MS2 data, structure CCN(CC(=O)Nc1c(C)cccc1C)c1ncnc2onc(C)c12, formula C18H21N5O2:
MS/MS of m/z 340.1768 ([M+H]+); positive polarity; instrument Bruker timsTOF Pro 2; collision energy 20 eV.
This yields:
#	Mass	RA
1	340.1774	1.00
2	219.0883	0.65
3	309.1357	0.38
4	191.0938	0.34
5	162.0671	0.13
6	148.0514	0.12
7	283.1564	0.05
8	163.0640	0.04
9	298.1673	0.04
10	162.0922	0.03
11	165.0784	0.02
12	296.1411	0.02
13	134.0976	0.02
14	239.1184	0.02
